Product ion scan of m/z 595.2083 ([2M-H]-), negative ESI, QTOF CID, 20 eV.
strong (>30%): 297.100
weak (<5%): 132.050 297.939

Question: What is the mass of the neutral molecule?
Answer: 298.1066
Question: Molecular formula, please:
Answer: C15H14N4O3
Question: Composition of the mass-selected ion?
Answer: C30H27N8O6-
Question: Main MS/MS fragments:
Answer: 297.100 C15H13N4O3-
